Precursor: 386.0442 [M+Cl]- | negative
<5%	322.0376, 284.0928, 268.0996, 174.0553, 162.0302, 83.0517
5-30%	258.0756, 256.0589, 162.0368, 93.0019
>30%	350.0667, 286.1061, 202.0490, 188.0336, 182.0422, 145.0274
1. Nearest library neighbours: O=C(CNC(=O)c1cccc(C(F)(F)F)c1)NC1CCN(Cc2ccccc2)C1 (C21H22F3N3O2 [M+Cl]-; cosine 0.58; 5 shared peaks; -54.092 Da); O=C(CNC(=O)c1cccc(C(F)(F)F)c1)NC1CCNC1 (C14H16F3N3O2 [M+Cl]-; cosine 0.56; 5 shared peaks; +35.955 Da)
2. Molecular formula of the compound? C14H16F3NO4S
3. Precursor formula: C14H16ClF3NO4S-
4. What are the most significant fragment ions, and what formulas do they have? 350.0667 C14H15F3NO4S-; 286.1061 C14H15F3NO2-; 258.0756 C12H11F3NO2-; 256.0589 C12H9F3NO2-; 202.0490 C9H7F3NO-; 188.0336 C8H5F3NO-; 182.0422 C9H6F2NO-; 145.0274 C7H4F3-
5. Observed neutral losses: ClH (hydrogen chloride) to 350.0667
6. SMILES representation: O=C(NCC1(O)CCS(=O)(=O)CC1)c1cccc(C(F)(F)F)c1
7. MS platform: Bruker timsTOF Pro 2
8. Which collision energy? 40 eV
9. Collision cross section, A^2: 261.5
